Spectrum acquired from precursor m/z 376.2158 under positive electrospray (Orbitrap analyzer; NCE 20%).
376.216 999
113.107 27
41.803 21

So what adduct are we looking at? [M+H]+
Proposed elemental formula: C19H29N5OS
Substructures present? tertiary amine, piperidine, piperazine, alkyne
Deduced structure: C1CC1c1nsc(N2CCC(OCC#CCN3CCN(C)CC3)CC2)n1
